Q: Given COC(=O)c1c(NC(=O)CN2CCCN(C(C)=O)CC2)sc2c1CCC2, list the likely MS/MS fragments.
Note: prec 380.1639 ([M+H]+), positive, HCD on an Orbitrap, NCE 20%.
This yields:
mz = [100.0756, 112.0757, 155.1179, 348.1377, 380.1641]
intensity = [0.03, 0.06, 1.00, 0.13, 0.17]
assignment = ["C5H10NO+", "C6H10NO+", "C8H15N2O+", "C17H22N3O3S+", "C18H26N3O4S+"]
